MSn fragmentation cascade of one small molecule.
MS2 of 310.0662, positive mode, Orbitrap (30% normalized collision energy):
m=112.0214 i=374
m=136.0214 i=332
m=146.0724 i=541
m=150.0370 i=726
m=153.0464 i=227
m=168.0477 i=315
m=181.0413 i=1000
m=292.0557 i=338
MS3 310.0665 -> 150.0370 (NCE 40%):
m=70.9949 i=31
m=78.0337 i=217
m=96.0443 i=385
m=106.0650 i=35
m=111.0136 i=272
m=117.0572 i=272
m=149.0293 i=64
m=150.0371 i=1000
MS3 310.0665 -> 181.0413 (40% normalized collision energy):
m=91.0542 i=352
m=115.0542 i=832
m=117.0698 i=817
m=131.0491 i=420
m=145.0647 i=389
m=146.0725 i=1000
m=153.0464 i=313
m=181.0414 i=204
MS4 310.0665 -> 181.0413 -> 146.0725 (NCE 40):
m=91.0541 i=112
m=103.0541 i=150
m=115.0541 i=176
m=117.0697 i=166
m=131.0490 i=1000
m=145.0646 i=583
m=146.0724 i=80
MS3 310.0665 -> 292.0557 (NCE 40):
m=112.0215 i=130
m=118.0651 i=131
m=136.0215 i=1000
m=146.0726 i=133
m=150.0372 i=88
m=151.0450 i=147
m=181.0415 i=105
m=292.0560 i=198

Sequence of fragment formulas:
C15H17ClNO2S+ -(C7H9ClO2)-> C8H8NS+
C15H17ClNO2S+ -(C5H7NOS)-> C10H10ClO+ -(Cl)-> C10H10O+
C15H17ClNO2S+ -(H2O)-> C15H15ClNOS+
Q: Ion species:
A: [M+H]+
Q: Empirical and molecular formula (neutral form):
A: C15H16ClNO2S
Q: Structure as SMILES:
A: c1(Cl)ccc(OCC(O)CSc2ccccn2)cc1C
